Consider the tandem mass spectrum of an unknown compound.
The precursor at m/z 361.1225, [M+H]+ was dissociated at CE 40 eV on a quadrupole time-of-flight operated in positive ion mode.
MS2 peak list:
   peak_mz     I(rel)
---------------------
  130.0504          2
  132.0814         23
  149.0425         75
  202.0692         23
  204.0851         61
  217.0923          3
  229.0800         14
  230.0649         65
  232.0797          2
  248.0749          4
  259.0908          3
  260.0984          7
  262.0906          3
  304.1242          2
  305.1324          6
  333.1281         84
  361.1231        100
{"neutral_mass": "360.1144", "neutral_losses": "CO (carbon monoxide) to 333.1281", "formula": "C18H20N2O4S", "rdbe": "10", "groups": "carboxylic acid, amide, benzene ring, morpholine, thiazole", "smiles": "Cc1ccc(-c2nc(C)c(C(=O)N3CCOC(C(=O)O)C3)s2)c(C)c1"}
